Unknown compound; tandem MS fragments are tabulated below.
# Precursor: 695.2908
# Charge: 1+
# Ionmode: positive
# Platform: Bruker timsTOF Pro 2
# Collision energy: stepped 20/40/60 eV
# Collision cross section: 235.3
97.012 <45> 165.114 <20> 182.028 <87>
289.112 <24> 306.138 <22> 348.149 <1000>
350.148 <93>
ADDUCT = [2M+H]+
NEUTRAL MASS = 347.1416
PRECURSOR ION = C32H43N10O4S2+
FRAGMENTS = 348.149 C16H22N5O2S+; 97.012 C5H5S+
FORMULA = C16H21N5O2S
RDBE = 9
GROUPS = amide, thiophene
SMILES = CC(=O)NCc1ccc(C(=O)N2CCn3c(nnc3C(C)C)C2)s1
